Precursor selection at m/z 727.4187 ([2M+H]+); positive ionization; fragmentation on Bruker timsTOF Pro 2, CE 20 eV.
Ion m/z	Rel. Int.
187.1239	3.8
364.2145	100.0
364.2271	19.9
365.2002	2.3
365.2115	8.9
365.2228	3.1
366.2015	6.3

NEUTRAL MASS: 363.2059
FORMULA: C21H25N5O
FRAGMENTS: 364.2145 C21H26N5O+; 187.1239 C12H15N2+
NAME: N-[2-amino-1-(naphthalen-2-yl)ethyl]-1-(piperidin-3-yl)-1H-pyrazole-3-carboxamide
SMILES: NCC(NC(=O)c1ccn(C2CCCNC2)n1)c1ccc2ccccc2c1
